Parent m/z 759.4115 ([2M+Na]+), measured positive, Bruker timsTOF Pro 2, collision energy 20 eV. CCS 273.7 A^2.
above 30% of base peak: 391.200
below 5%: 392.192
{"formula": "C22H28N2O3", "fragments": "391.200 C22H28N2NaO3+"}
